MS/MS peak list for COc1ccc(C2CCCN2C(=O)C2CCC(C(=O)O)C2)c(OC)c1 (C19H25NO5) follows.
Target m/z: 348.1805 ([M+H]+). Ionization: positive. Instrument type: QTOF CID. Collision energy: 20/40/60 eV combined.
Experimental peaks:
strong (>30%): 191.1074 330.1708 348.1814
medium (5-30%): 70.0663 91.0552 95.0500 121.0657 133.0658 137.0607 141.0562 145.0654 151.0762 159.0814 160.0891 161.0605 164.1081 176.0849 208.1343 210.1133
weak (<5%): 113.0605
Ion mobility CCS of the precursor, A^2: 180.4
